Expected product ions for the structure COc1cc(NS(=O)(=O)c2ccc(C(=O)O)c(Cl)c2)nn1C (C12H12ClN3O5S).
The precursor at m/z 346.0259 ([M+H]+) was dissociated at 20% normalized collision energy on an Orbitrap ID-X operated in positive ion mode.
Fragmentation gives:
112.0501 3 C4H6N3O+
126.0657 17 C5H8N3O+
127.0735 46 C5H9N3O+
346.0256 100 C12H13ClN3O5S+
